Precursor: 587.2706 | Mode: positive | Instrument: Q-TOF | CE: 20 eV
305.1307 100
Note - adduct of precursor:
[2M+Na]+
Based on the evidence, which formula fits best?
C14H22N2O2S
Write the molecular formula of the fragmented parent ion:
C28H44N4NaO4S2+
